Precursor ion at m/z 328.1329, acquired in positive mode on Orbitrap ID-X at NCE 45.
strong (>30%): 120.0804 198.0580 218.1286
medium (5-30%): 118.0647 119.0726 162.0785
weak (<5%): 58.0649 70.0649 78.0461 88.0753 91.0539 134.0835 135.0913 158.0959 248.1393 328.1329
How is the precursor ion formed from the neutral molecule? [M+H]+. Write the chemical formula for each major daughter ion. 218.1286 C12H16N3O+, 198.0580 C9H12NO2S+, 120.0804 C8H10N+, 119.0726 C8H9N+, 118.0647 C8H8N+. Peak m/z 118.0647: C8H8N+. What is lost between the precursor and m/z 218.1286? C2H6O3S. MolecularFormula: C14H21N3O4S. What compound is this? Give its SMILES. CN(c1cccc(CNC(=O)NC2(C)COC2)c1)S(C)(=O)=O.
